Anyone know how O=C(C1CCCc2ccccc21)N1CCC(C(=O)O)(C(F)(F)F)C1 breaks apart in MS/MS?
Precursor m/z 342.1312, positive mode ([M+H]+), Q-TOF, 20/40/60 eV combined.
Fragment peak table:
BEGIN PEAKS
91.055	24
115.055	3 "C9H7+"
116.062	5 "C9H8+"
129.071	4
131.086	100 "C10H11+"
146.042	5
166.047	3 "C6H7F3NO+"
184.059	8 "C6H9F3NO2+"
342.132	70 "C17H19F3NO3+"
END PEAKS
CCS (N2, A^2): 171.7
